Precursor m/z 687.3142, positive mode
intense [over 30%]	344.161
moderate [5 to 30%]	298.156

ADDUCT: [2M+H]+
NEUTRAL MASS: 343.1532
FORMULA: C18H21N3O4
GROUPS: carboxylic acid, amide, tertiary amine, nitrile, benzene ring, piperazine
SMILES: N#CCc1cccc(C(=O)N2CCN(C3(C(=O)O)CCOC3)CC2)c1
INSTRUMENT: Bruker timsTOF Pro 2
COLLISION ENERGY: 40 eV
CCS: 245.5
